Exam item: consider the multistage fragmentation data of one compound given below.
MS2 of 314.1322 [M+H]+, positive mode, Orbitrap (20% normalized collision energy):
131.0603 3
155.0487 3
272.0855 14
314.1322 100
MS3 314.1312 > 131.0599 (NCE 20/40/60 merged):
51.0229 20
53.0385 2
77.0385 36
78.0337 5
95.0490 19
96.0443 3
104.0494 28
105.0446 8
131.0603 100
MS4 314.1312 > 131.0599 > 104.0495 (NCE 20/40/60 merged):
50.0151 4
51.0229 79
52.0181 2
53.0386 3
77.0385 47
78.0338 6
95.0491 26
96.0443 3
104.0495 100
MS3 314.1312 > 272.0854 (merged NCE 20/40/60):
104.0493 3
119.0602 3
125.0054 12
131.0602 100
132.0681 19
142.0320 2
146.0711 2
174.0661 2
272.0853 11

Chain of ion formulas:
C17H20N3OS+ -(C9H13NOS)-> C8H7N2+ -(CHN)-> C7H6N+
C17H20N3OS+ -(C3H6)-> C14H14N3OS+
Question: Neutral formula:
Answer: C17H19N3OS
Question: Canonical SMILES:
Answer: Cc1ccc(C(=O)NCc2ccc3c(c2)ncn3C(C)C)s1
Question: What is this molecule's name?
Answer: 5-METHYL-N-{[1-(PROPAN-2-YL)-1H-1,3-BENZODIAZOL-5-YL]METHYL}THIOPHENE-2-CARBOXAMIDE
